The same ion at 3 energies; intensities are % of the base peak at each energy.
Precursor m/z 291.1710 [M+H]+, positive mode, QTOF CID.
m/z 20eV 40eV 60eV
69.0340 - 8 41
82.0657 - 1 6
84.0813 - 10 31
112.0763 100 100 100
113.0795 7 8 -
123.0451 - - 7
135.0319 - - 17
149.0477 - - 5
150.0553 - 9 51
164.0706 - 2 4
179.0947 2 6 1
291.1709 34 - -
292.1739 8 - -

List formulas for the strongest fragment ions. 150.0553 C8H8NO2+; 135.0319 C7H5NO2+; 112.0763 C6H10NO+; 84.0813 C5H10N+; 69.0340 C4H5O+
Provide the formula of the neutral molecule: C16H22N2O3
Best-matching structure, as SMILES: COc1ccc2c(c1)N(CCN1CCCC1=O)CC(C)O2
